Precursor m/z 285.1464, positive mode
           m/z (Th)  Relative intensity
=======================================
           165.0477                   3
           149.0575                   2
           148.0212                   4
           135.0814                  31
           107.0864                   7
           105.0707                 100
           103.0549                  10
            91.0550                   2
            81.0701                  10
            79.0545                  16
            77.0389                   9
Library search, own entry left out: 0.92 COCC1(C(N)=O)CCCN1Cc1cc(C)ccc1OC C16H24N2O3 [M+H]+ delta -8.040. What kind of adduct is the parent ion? [M+H]+. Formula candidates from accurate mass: C11H25FN2OS2 (-0.4 ppm), C14H16N6O (+2.0 ppm), C13H21ClN4O (-4.5 ppm), C10H24N2O5S (-5.2 ppm), C11H20N6OS (-9.9 ppm); 26 CHNOPSFCl formulas within 10 ppm. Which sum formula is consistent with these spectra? C14H16N6O. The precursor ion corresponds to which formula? C14H17N6O+. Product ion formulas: 135.0814 C9H11O+, 107.0864 C8H11+, 105.0707 C8H9+, 103.0549 C8H7+, 81.0701 C6H9+, 79.0545 C6H7+, 77.0389 C6H5+. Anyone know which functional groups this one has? methoxy; benzene ring. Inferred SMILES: COc1ccc(C)cc1CN(C)c1ccc2nnnn2n1. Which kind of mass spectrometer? Bruker timsTOF Pro 2. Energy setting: 40 eV. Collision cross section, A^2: 167.6.
